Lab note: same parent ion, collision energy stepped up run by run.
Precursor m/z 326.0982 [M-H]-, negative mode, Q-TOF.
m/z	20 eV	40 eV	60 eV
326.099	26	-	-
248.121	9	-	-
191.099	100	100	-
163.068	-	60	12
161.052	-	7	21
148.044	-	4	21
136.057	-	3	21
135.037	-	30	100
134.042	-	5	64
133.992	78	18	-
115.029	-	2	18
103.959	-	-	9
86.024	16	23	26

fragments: 191.099 C11H12FN2-, 163.068 C9H8FN2-, 161.052 C9H6FN2-, 136.057 C8H7FN-, 134.042 C8H5FN-, 133.992 C3H4NO3S-
formula: C14H18FN3O3S
smiles: CNS(=O)(=O)CC(=O)N1CCN(C2CC2)c2ccc(F)cc21
